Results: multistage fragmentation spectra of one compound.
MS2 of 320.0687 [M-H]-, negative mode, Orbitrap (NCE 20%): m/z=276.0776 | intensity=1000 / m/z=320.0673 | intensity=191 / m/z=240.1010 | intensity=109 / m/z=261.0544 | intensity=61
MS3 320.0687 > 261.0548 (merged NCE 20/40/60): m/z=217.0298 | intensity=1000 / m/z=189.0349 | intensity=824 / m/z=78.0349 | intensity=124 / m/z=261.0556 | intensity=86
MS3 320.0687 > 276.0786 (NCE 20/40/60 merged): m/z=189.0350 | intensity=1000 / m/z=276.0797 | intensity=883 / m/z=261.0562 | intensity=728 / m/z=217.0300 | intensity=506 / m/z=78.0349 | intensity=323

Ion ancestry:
C16H15ClNO4- -(C2H3O2)-> C14H12ClNO2-
C16H15ClNO4- -(CO2)-> C15H15ClNO2-
1. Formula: C16H16ClNO4
2. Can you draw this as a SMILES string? CCOC(=O)c1cc(-c2cc(Cl)ccc2C(=O)O)n(C)c1C
